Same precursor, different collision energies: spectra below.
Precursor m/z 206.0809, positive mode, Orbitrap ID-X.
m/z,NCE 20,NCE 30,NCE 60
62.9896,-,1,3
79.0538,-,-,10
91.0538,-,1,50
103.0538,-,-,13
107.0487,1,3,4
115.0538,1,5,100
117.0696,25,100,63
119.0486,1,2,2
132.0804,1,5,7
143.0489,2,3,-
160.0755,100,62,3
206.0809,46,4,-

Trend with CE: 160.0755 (C10H10NO+) dominant early, 115.0538 (C9H7+) dominant late.
adduct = [M+H]+
fragments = 160.0755 C10H10NO+; 117.0696 C9H9+; 115.0538 C9H7+; 103.0538 C8H7+; 91.0538 C7H7+
formula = C11H11NO3
smiles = O=C1CC(C(=O)O)(c2ccccc2)CN1
name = 5-oxo-3-phenylpyrrolidine-3-carboxylic acid
